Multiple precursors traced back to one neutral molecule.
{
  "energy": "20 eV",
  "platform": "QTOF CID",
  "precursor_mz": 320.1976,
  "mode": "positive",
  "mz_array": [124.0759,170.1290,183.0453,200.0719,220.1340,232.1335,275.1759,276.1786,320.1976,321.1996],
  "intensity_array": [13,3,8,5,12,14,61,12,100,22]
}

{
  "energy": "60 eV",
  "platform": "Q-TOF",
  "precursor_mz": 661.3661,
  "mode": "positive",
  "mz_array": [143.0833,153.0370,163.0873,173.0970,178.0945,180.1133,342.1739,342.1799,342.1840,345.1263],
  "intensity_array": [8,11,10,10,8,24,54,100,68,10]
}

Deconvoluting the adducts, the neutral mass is 319.1903 from 320.1976 as [M+H]+; 319.1884 from 661.3661 as [2M+Na]+.
Q: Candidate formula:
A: C17H25N3O3
Q: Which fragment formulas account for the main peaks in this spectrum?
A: from the [M+H]+ precursor, 275.1759 C16H23N2O2+, 232.1335 C14H18NO2+, 220.1340 C13H18NO2+, 200.0719 C12H10NO2+, 124.0759 C7H10NO+
Q: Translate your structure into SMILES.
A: Cc1cc(C)cc(OCC(=O)N2CCCN(CC(N)=O)CC2)c1
